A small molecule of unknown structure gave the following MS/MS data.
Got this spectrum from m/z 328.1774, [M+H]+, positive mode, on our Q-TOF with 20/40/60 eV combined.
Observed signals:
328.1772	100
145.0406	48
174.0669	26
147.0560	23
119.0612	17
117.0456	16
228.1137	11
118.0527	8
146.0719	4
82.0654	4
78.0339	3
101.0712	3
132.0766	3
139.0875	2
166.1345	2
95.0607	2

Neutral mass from [M+H]+: 328.1774 - 1.0073 = 327.1701 Da.
Got 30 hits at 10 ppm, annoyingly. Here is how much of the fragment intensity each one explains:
C9H23ClFN9O +1.0 ppm, 79%
C17H21N5O2 +1.8 ppm, 100%
C12H22ClN9 +4.4 ppm, 95%
Evidence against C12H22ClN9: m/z 139.0875 is matched only by C7H11N2O+ from C17H21N5O2.
Formula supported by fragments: C17H21N5O2, +1.8 ppm, RDBE 10.
Candidate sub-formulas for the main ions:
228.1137 C13H14N3O+, loss of C4H8N2O
174.0669 C9H8N3O+, loss of C8H14N2O
147.0560 C8H7N2O+, loss of C9H15N3O
145.0406 C8H5N2O+, loss of C9H17N3O
119.0612 C7H7N2+, loss of C10H15N3O2
118.0527 C7H6N2+, loss of C10H16N3O2
117.0456 C7H5N2+, loss of C10H17N3O2
Substructure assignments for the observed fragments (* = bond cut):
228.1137 *C1CCN(C(=O)c2ccc3nccn3c2)CC1
147.0560 *C(=O)c1ccc2nccn2c1
145.0406 *C(=O)c1ccc2nccn2c1
119.0612 *c1ccc2nccn2c1
The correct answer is 1-(1-{imidazo[1,2-a]pyridine-6-carbonyl}piperidin-4-yl)-1,3-diazinan-2-one, C17H21N5O2, SMILES C1CNC(=O)N(C2CCN(C(=O)c3ccc4nccn4c3)CC2)C1.
